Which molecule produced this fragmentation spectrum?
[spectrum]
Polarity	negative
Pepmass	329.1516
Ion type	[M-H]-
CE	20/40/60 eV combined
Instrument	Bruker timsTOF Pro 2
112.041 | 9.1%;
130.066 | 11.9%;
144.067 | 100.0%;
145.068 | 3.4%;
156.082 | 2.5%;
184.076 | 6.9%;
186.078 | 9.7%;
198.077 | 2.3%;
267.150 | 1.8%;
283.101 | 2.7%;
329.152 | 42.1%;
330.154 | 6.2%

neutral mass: 330.1580
formula: C18H22N2O4
name: 4-methoxy-1-[3-(7-methyl-1H-indol-3-yl)propanoyl]pyrrolidine-2-carboxylic acid
smiles: COC1CC(C(=O)O)N(C(=O)CCc2c[nH]c3c(C)cccc23)C1
